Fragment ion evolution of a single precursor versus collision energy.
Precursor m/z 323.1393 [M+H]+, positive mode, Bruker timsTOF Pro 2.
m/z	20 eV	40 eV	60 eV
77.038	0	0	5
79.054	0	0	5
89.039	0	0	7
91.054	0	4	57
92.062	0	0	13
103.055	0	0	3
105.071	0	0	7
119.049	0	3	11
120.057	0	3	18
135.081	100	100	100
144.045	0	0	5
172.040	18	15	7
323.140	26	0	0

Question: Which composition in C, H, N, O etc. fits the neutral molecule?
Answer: C19H18N2O3
Question: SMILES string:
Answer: COc1ccc(CNC(=O)c2c[nH]c(=O)c3ccccc23)cc1C
